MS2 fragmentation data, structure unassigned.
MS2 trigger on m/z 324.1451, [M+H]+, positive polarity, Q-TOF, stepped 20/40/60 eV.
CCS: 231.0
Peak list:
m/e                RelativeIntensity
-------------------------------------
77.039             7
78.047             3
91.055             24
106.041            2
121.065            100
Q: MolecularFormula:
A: C16H21NO6
Q: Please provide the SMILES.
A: COc1cccc(COC(C)C(=O)N2CCOC(C(=O)O)C2)c1
Q: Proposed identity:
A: 4-{2-[(3-methoxyphenyl)methoxy]propanoyl}morpholine-2-carboxylic acid
